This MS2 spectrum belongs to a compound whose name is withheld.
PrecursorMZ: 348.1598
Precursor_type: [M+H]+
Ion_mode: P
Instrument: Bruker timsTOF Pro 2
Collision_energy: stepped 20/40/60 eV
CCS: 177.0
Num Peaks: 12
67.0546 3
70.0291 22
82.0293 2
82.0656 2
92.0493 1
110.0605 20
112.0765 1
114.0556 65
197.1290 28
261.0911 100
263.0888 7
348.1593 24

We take [M+H]+, so the intact neutral weighs 348.1598 - 1.0073 = 347.1525 Da.
Candidate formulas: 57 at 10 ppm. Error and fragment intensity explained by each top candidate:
C15H21N7OS -0.9 ppm, 97%
C12H19F2N7O3 +2.2 ppm, 97%
C14H25N3O5S +3.0 ppm, 97%
C17H22ClN5O +3.6 ppm, 97%
C16H22N5O2P +4.1 ppm, 97%
Same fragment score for C14H25N3O5S and C15H21N7OS; reported formula C14H25N3O5S (error +3.0 ppm, RDBE 4).
Diagnostic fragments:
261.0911 C10H17N2O4S+, loss of morpholine (C4H9NO)
197.1290 C10H17N2O2+, loss of C4H9NO3S
114.0556 C5H8NO2+, loss of C9H18N2O3S
110.0605 C6H8NO+, loss of C8H18N2O4S
70.0291 C3H4NO+, loss of C11H22N2O4S
These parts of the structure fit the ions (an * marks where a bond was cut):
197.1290 *C1CCCN(C(=O)N2CCOCC2)C1
114.0556 *C(=O)N1CCOCC1
110.0605 *C(=O)N1CCCC(*)C1
Structure: O=C(N1CCOCC1)N1CCCC(S(=O)(=O)N2CCOCC2)C1 (C14H25N3O5S).
